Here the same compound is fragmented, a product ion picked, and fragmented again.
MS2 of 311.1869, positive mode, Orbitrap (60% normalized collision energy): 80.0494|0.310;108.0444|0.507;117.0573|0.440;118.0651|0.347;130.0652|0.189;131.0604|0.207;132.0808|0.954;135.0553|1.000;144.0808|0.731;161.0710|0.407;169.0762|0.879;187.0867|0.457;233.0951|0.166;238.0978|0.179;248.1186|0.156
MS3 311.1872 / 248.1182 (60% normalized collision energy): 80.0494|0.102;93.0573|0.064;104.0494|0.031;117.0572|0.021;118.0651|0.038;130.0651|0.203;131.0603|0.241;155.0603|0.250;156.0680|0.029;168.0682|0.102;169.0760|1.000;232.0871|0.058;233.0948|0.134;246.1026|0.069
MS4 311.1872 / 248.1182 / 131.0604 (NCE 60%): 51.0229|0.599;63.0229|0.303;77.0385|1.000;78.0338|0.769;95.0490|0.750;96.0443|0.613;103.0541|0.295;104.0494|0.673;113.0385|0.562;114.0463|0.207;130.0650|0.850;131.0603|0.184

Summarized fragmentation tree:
C18H23N4O+, minus C2H9NO gives C16H14N3+, minus C8H7N gives C8H7N2+
1. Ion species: [M+H]+
2. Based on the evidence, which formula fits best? C18H22N4O
3. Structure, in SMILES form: CN(C)C(=O)c1cccnc1N1CCC(c2ccccn2)CC1
